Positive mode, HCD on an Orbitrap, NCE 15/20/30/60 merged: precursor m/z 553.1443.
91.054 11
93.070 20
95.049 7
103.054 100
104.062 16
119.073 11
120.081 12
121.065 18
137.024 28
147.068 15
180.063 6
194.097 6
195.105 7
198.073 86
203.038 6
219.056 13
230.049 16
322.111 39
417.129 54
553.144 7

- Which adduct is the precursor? [M+H]+
- Formula: C28H23ClF2N4O4
- Give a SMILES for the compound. Cc1cnc(Cl)nc1-c1ccc(N(Cc2ccc(CNC(=O)C(F)F)cc2)C(=O)c2ccc(O)cc2O)cc1
